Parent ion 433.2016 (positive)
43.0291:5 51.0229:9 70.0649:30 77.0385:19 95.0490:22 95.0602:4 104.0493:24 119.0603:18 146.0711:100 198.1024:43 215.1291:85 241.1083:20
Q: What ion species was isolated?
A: [M+H]+
Q: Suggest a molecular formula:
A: C20H28N6O3S
Q: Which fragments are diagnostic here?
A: 77.0385 = phenyl, 70.0649 = pyrrolinium (proline/pyrrolidine immonium)
Q: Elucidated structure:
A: CCS(=O)(=O)N1CCC(NC(=O)N2CCCC2c2nc(-c3ccccc3)n[nH]2)CC1
Q: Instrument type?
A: Orbitrap ID-X, MSn scans merged into one pseudo-MS2
Q: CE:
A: NCE 20/30/40/60 merged
